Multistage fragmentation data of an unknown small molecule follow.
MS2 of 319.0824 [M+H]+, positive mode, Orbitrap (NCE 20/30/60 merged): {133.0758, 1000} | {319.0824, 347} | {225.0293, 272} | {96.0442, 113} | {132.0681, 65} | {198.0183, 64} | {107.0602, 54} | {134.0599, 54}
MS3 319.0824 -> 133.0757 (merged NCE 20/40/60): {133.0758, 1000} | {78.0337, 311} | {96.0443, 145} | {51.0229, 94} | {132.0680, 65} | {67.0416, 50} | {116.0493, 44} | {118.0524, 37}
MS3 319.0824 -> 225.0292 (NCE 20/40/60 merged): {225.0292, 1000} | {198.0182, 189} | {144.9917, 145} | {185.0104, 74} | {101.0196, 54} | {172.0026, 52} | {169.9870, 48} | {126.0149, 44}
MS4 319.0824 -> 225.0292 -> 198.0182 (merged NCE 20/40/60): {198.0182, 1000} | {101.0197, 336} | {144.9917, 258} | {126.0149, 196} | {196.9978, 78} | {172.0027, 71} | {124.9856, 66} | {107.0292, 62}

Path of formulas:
C15H13F2N4S+ -(C7H4F2N2S)-> C8H9N2+
C15H13F2N4S+ -(C5H6N2)-> C10H7F2N2S+ -(CHN)-> C9H6F2NS+
Question: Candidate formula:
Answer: C15H12F2N4S
Question: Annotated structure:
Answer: Fc1cc(F)c2nc(NC3CN(c4ccccn4)C3)sc2c1
